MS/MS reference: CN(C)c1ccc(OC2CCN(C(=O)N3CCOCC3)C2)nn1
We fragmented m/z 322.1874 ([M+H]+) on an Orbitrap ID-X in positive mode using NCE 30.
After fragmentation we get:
```text
96.0444 19
114.0551 26
140.0820 5
183.1131 100
235.1194 3
```
